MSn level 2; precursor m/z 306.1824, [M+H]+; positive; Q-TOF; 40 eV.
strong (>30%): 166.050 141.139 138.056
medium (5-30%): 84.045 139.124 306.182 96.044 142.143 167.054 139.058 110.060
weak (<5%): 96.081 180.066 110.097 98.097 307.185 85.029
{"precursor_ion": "C16H24N3O3+", "fragments": "166.050 C8H8NO3+; 141.139 C8H17N2+; 139.124 C8H15N2+; 138.056 C7H8NO2+; 84.045 C4H6NO+", "formula": "C16H23N3O3", "rdbe": "7", "smiles": "Cc1cc(O)cc(=O)n1CC(=O)N1CC2CN(C)CC2(C)C1"}
